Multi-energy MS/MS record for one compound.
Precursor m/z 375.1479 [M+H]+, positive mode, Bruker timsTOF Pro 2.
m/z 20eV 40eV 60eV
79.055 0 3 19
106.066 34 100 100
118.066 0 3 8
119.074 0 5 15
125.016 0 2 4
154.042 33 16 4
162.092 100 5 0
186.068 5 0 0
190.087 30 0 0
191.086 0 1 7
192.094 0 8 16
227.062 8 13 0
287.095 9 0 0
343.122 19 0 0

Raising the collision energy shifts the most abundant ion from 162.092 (C10H12NO+) to 106.066 (C7H8N+).
fragments	343.122 C19H20ClN2O2+; 190.087 C11H12NO2+; 162.092 C10H12NO+; 154.042 C8H9ClN+; 119.074 C8H9N+; 106.066 C7H8N+; 79.055 C6H7+
formula	C20H23ClN2O3
smiles	CCC(=O)NC(C(=O)NCC(OC)c1ccc(Cl)cc1)c1ccccc1
